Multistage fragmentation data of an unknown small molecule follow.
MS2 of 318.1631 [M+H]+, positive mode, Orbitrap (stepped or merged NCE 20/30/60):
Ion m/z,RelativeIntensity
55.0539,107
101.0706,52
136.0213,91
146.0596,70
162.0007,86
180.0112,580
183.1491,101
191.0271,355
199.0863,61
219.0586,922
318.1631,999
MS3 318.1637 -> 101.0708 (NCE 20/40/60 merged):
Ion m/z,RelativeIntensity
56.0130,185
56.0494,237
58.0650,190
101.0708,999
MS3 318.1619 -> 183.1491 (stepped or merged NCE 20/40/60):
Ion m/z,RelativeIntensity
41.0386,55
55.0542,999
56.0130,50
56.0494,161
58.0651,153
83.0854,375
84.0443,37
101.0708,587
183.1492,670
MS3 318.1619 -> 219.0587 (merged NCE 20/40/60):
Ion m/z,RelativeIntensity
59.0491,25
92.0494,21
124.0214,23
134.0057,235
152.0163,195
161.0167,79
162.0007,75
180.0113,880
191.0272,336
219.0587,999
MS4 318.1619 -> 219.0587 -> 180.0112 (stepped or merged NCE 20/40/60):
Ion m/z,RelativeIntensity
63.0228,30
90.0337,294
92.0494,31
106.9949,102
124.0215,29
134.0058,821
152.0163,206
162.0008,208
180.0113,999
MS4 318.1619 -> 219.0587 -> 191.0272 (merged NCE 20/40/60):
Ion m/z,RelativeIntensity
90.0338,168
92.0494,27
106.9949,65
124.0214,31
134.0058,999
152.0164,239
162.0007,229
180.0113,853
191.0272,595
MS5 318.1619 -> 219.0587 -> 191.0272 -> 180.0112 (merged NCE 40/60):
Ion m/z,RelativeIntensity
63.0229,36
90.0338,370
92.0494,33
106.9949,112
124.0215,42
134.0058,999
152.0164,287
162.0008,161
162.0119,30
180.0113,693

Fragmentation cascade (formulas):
C17H24N3OS+ -(C13H15NS)-> C4H9N2O+
C17H24N3OS+ -(C7H5NS)-> C10H19N2O+
C17H24N3OS+ -(C6H13N)-> C11H11N2OS+ -(C2H4)-> C9H7N2OS+
{"formula": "C17H23N3OS", "smiles": "C1CCCC(NCCCNC(=O)c2nc3ccccc3s2)C1", "name": "N-[3-(cyclohexylamino)propyl]-1,3-benzothiazole-2-carboxamide"}
